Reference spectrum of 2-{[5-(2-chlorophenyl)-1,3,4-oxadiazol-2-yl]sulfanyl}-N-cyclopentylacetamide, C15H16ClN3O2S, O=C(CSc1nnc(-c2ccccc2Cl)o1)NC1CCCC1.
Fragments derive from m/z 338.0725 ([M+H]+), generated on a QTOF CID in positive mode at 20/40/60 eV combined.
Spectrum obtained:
• mz[338.0733]=96 "C15H17ClN3O2S+"
• mz[252.9838]=50 "C10H6ClN2O2S+"
• mz[193.0169]=100
• mz[181.0075]=46 "C7H5N2O2S+"
• mz[179.0012]=70 "C8H4ClN2O+"
• mz[151.0064]=46 "C7H4ClN2+"
• mz[138.9952]=98
• mz[137.0031]=35
• mz[111.0000]=56 "C6H4Cl+"
• mz[90.0013]=73 "C2H4NOS+"
Ion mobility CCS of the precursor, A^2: 182.3
